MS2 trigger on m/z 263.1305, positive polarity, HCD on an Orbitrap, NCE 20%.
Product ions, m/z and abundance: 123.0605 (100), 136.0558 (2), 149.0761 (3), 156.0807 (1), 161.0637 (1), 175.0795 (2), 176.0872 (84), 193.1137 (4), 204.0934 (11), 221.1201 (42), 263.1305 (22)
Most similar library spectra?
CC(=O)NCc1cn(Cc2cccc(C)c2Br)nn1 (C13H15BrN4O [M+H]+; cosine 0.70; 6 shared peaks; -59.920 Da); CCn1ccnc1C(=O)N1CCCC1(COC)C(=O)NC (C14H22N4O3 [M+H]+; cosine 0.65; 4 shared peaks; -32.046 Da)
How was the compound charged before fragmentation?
[M+H]+
Formula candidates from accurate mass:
C5H17ClF2N8 (-0.2 ppm), C13H15FN4O (+0.9 ppm), C12H22O4S (-2.5 ppm), C10H16F2N4O2 (-3.5 ppm); 6 CHNOPSFCl formulas within 5 ppm
What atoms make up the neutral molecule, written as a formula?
C13H15FN4O
Does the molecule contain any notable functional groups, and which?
amide; benzene ring; aryl fluoride
Best-matching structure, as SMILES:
CC(=O)NCc1cn(Cc2cc(C)ccc2F)nn1
